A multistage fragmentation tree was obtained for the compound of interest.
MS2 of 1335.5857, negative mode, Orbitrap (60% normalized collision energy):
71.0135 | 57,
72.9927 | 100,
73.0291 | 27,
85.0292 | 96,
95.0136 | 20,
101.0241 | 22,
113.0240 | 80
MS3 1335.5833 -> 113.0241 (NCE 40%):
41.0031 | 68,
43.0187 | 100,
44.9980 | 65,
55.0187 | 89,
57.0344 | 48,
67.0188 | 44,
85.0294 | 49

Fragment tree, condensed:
C62H95O31- -(C57H90O28)-> C5H5O3-
ADDUCT: [M-H]-
FORMULA: C62H96O31
NP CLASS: Terpenoids > Triterpenoids
SMILES: O(C1OC(CO)C(O)C(O)C1O)C1C(OC(C)=O)C(C)OC(OC(=O)C23CCC(C)(C)CC2C2=CCC4C5(C)CC(O)C(OC6OC(C(=O)O)C(O)C(O)C6O)C(C)(C(=O)O)C5CCC4(C)C2(C)CC3)C1OC1OC(C)C(O)C(OC2OC(CO)C(O)C(O)C2O)C1O
NAME: Herniariasaponin 3
REPORTED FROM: Herniaria glabra
